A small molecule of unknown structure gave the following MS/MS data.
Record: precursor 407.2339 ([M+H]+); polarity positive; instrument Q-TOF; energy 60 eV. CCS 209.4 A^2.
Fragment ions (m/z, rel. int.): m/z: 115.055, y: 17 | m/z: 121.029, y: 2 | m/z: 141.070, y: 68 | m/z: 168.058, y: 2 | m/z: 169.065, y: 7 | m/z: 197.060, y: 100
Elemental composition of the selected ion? C25H31N2O3+
Interpreted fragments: 197.060 C13H9O2+, 169.065 C12H9O+, 141.070 C11H9+
What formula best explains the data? C25H30N2O3
Rings/DBs: 12
Candidate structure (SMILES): O=C(c1ccc(Oc2ccccc2)cc1)N1CCC(C(=O)N2CCCCCC2)CC1
